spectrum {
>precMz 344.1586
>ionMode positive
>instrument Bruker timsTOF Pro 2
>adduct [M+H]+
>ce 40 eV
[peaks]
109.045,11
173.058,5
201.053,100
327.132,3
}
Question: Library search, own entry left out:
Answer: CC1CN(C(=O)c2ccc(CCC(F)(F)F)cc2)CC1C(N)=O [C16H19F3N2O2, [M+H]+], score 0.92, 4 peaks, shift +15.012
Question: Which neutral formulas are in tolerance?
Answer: C11H26FN5O2S2 (+0.4 ppm), C16H20F3N3O2 (+1.6 ppm), C13H29NO5S2 (+7.6 ppm); 51 CHNOPSFCl formulas within 10 ppm
Question: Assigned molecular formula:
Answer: C16H20F3N3O2
Question: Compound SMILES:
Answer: NC(=O)N1CCCN(C(=O)c2ccc(CCC(F)(F)F)cc2)CC1
Question: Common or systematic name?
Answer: 4-[4-(3,3,3-trifluoropropyl)benzoyl]-1,4-diazepane-1-carboxamide
